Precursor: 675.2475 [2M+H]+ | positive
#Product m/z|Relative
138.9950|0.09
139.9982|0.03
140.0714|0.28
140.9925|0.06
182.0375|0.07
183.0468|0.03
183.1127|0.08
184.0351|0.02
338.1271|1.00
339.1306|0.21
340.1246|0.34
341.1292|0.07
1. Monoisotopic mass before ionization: 337.1193
2. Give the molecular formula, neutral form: C16H20ClN3O3
3. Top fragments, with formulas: 338.1271 C16H21ClN3O3+; 140.0714 C7H10NO2+; 138.9950 C7H4ClO+
4. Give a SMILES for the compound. CN1CCC(C(=O)NCCNC(=O)c2ccccc2Cl)CC1=O
5. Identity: 2-chloro-N-{2-[(1-methyl-2-oxopiperidin-4-yl)formamido]ethyl}benzamide
6. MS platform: Bruker timsTOF Pro 2
7. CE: stepped 20/40/60 eV
8. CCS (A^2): 239.2
